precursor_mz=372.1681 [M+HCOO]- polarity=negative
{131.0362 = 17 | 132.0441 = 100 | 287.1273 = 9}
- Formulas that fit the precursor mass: C9H23ClFN9O (+0.3 ppm), C17H21N5O2 (+1.1 ppm), C14H25ClF3N3 (+3.0 ppm), C11H23F2N5O4 (-5.8 ppm), C17H26FNO2S (+9.4 ppm); 30 CHNOPSFCl formulas within 10 ppm
- Give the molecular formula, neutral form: C17H21N5O2
- What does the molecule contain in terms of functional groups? nitrile, urea, benzene ring, pyrazole
- Compound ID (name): 1-{2-[4-(cyanomethyl)phenoxy]ethyl}-3-[1-(1-methyl-1H-pyrazol-4-yl)ethyl]urea
- 2D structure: C(CNC(=O)NC(C)c1cnn(C)c1)Oc1ccc(CC#N)cc1
- Instrument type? Bruker timsTOF Pro 2
- Which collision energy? 20/40 eV combined
- Collision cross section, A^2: 191.5
